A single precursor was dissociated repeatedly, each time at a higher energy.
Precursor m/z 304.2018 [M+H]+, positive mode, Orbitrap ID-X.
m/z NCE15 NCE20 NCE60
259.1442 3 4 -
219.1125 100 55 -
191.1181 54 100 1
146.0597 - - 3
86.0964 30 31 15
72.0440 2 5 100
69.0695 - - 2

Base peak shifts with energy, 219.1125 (C12H15N2O2+) first, then 72.0440 (C3H6NO+) at the top of the ramp.
Question: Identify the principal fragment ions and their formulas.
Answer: 219.1125 C12H15N2O2+; 191.1181 C11H15N2O+; 86.0964 C5H12N+; 72.0440 C3H6NO+
Question: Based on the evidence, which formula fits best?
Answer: C17H25N3O2
Question: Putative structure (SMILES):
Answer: CN(C)C(=O)NC(Cc1ccccc1)C(=O)N1CCCCC1
